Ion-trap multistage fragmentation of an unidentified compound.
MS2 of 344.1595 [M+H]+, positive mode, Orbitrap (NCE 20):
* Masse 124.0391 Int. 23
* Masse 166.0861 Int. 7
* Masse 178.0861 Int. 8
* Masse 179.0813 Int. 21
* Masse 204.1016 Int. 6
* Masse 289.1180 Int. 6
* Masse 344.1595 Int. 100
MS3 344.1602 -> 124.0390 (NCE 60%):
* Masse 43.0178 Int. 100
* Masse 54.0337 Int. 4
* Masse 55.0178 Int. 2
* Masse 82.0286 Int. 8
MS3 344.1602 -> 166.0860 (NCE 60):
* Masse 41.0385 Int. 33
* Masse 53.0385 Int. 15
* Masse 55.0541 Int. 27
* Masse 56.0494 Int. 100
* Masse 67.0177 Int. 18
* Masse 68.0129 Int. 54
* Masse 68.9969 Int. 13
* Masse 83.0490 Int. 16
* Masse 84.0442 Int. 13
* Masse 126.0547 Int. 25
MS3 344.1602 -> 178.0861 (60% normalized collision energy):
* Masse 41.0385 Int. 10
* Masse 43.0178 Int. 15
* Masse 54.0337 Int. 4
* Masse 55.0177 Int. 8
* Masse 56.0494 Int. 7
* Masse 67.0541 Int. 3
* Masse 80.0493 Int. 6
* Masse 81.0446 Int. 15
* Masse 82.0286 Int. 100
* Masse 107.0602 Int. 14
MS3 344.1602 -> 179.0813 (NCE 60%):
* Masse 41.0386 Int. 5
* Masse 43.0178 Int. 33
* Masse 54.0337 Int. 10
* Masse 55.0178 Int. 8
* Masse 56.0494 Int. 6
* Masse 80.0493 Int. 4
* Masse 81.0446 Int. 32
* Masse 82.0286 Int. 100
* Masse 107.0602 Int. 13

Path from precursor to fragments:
C18H22N3O4+ -(C12H16N2O2)-> C6H6NO2+
C18H22N3O4+ -(C9H10N2O2)-> C9H12NO2+
C18H22N3O4+ -(C8H10N2O2)-> C10H12NO2+
C18H22N3O4+ -(C9H11NO2)-> C9H11N2O2+
{"formula": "C18H21N3O4", "smiles": "Cc1noc(C)c1C(=O)N1CC(Oc2cc(C)n(C3CC3)c(=O)c2)C1"}
